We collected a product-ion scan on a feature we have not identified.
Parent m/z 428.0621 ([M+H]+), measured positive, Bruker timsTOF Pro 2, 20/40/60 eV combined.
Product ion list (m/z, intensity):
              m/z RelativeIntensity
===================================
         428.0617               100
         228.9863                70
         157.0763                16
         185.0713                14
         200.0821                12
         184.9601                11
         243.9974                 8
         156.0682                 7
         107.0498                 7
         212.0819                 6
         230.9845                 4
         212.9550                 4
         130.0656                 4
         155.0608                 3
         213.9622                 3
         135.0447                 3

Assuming [M+H]+, subtracting the adduct gives 428.0621 - 1.0073 = 427.0548 Da for the neutral.
Elemental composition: C20H18BrN3O3, +3.9 ppm, RDBE 13.
Subformula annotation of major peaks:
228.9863 C9H10BrO2+, loss of C11H9N3O
200.0821 C11H10N3O+, loss of C9H9BrO2
185.0713 C11H9N2O+, loss of C9H10BrNO2
184.9601 C7H6BrO+, loss of C13H13N3O2
157.0763 C10H9N2+, loss of C10H10BrNO3
These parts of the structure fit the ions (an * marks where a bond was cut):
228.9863 *Cc1cc(OC)c(OC)cc1Br
200.0821 *NC(=O)c1cnnc(-c2ccccc2)c1
185.0713 *C(=O)c1cnnc(-c2ccccc2)c1
157.0763 *c1cnnc(-c2ccccc2)c1
Name: N-[(2-bromo-4,5-dimethoxyphenyl)methyl]-6-phenylpyridazine-4-carboxamide; Formula: C20H18BrN3O3; SMILES: COc1cc(Br)c(CNC(=O)c2cnnc(-c3ccccc3)c2)cc1OC
